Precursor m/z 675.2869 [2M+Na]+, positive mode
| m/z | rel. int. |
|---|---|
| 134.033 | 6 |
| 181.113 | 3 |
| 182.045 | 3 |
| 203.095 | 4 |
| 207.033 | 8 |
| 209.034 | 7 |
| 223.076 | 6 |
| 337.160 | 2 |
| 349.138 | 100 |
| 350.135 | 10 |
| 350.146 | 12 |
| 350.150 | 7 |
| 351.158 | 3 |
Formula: C16H18N6O2
Which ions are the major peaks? 134.033 C4H5N3NaO+
Resolved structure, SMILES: c1ccc(-c2nnc(CN3CCOC(Cn4ccnn4)C3)o2)cc1
Common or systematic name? 4-[(5-phenyl-1,3,4-oxadiazol-2-yl)methyl]-2-[(1H-1,2,3-triazol-1-yl)methyl]morpholine
Which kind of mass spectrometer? Bruker timsTOF Pro 2
Collision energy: 60 eV
CCS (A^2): 248.9
